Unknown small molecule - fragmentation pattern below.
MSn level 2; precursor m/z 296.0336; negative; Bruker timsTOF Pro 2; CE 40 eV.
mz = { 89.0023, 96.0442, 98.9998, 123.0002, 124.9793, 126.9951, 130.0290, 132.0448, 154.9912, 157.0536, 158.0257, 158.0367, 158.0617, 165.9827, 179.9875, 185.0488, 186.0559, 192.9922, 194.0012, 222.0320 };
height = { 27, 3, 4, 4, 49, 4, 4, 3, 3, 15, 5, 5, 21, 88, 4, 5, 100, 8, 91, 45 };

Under [M-H]-, neutral M equals 296.0336 + 1.0073 = 297.0409 Da.
57 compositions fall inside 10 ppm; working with C13H12ClNO5 (+1.6 ppm; RDBE 8).
Assign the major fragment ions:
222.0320 C11H9ClNO2-, loss of C2H2O3
194.0012 C9H5ClNO2-, loss of C4H6O3
186.0559 C11H8NO2-, loss of C2H3ClO3
165.9827 C8H3ClO2-, loss of C5H8NO3
124.9793 C6H2ClO-, loss of C7H9NO4
Identification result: (2R)-1-(7-chloro-1,3-dioxaindane-5-carbonyl)pyrrolidine-2-carboxylic acid (C13H12ClNO5) with SMILES O=C(O)C1CCCN1C(=O)c1cc(Cl)c2c(c1)OCO2.
